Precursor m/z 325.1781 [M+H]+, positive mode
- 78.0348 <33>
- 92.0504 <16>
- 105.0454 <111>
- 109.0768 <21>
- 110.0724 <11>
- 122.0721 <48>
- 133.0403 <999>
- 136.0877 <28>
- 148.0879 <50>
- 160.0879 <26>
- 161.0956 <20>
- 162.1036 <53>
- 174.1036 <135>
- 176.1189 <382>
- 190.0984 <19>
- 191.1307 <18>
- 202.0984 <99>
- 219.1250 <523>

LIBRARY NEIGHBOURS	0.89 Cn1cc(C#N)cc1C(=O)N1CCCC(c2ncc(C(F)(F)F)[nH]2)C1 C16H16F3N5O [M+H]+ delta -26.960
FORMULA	C17H20N6O
FRAGMENTS	219.1250 C11H15N4O+; 176.1189 C10H14N3+; 174.1036 C10H12N3+; 133.0403 C7H5N2O+; 105.0454 C6H5N2+
SMILES	O=C(c1cc(C#N)cn1C)N1CCCC(c2n[nH]c(C3CC3)n2)C1
INSTRUMENT	Bruker timsTOF Pro 2
COLLISION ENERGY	40 eV
CCS	181.8
